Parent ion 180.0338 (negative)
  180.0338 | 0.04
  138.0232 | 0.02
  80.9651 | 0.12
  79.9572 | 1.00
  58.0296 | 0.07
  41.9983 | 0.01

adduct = [M-H]-
neutral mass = 181.0409
formula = C5H11NO4S
precursor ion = C5H10NO4S-
fragments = 80.9651 HO3S-; 79.9572 O3S-; 58.0296 C2H4NO-
class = Organic acids and derivatives > Organic sulfonic acids and derivatives > Organosulfonic acids and derivatives
smiles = CC(=O)NCCCS(=O)(=O)O
name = Acamprosate
instrument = Orbitrap ID-X
collision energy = NCE 45%
